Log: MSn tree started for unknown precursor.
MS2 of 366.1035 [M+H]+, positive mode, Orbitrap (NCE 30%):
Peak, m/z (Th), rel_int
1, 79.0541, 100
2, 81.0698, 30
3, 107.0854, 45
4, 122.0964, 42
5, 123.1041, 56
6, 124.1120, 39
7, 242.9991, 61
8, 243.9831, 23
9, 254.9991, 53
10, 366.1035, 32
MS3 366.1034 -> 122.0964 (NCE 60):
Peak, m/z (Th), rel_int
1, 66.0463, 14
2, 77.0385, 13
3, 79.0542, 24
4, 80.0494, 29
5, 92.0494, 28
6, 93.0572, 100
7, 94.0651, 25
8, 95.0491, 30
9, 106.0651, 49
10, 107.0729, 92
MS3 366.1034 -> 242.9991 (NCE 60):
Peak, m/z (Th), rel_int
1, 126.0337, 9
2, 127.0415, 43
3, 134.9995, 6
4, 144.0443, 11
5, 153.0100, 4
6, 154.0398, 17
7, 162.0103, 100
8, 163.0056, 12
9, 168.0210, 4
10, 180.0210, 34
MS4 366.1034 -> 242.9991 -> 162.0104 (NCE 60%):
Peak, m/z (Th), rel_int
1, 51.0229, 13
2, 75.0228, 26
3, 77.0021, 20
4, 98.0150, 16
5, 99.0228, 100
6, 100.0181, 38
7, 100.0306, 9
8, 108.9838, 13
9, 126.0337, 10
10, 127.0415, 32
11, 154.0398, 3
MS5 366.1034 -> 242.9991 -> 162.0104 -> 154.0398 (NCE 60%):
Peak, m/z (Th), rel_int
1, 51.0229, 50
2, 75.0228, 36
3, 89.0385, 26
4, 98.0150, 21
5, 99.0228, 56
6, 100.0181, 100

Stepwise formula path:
C17H21ClN3O2S+ -(C9H9ClN2O2S)-> C8H12N+
C17H21ClN3O2S+ -(C8H13N)-> C9H8ClN2O2S+ -(H3NO2S)-> C9H5ClN+
FORMULA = C17H20ClN3O2S
SMILES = c1cc(Cl)c2cccc(S(=O)(=O)N3CC(CN)CC34CCC4)c2n1
